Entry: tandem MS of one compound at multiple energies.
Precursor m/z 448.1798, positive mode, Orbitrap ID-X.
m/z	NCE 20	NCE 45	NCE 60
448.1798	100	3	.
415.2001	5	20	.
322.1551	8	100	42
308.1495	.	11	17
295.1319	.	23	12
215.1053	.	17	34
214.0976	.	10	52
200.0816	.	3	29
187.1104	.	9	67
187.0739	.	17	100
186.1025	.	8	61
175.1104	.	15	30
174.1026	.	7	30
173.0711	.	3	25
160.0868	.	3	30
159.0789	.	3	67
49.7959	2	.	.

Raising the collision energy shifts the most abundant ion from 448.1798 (C24H26N5O2S+) to 187.0739 (C10H9N3O+).
{"adduct": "[M+H]+", "fragments": "322.1551 C19H20N3O2+; 295.1319 C17H17N3O2+; 215.1053 C12H13N3O+; 214.0976 C12H12N3O+; 200.0816 C11H10N3O+; 187.1104 C11H13N3+; 187.0739 C10H9N3O+; 186.1025 C11H12N3+", "formula": "C24H25N5O2S", "smiles": "CCn1c(CSc2nccc(C)n2)nc2cc(NC(=O)COc3cccc(C)c3)ccc21"}
